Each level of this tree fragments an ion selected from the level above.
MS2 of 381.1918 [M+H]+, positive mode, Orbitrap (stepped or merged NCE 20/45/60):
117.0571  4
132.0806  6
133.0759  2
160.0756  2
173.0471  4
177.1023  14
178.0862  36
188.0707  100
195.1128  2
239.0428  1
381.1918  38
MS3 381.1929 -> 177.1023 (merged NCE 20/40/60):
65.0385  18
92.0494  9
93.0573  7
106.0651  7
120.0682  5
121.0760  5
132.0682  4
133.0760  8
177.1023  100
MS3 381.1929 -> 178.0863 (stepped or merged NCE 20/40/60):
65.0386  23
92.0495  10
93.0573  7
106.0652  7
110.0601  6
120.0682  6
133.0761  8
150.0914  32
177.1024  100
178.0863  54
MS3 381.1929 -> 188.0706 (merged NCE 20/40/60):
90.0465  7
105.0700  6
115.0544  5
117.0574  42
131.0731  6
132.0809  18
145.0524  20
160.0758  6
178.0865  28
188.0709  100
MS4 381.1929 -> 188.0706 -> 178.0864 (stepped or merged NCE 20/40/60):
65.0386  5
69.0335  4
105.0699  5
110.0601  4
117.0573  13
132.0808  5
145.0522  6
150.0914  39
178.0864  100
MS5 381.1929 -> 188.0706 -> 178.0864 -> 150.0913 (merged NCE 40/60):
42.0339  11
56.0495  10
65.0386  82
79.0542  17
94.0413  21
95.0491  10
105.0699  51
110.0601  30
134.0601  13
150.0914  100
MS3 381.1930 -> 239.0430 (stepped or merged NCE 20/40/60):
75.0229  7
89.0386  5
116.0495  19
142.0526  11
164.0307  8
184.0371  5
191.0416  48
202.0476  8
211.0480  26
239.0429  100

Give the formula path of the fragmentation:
C21H25N4O3+ -(C11H12N2O2)-> C10H13N2O+
C21H25N4O3+ -(C10H15N3O)-> C11H10NO2+
{"formula": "C21H24N4O3", "smiles": "C1(=O)Nc2cc(C(=O)NCc3cccc(N4CCOCC4)n3)ccc2C1(C)C"}
